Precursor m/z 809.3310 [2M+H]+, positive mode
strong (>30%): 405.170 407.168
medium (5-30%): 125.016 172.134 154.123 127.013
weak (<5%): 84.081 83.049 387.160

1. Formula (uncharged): C20H25ClN4O3
2. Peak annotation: 172.134 C9H18NO2+; 154.123 C9H16NO+; 125.016 C7H6Cl+; 84.081 C5H10N+
3. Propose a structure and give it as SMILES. CC1(C)CN(C(=O)Nc2cnn(Cc3ccc(Cl)cc3)c2)CC2(CCOC2)O1
4. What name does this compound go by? N-{1-[(4-chlorophenyl)methyl]-1H-pyrazol-4-yl}-7,7-dimethyl-2,6-dioxa-9-azaspiro[4.5]decane-9-carboxamide
5. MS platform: Bruker timsTOF Pro 2
6. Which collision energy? stepped 20/40/60 eV
7. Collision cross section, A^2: 287.2
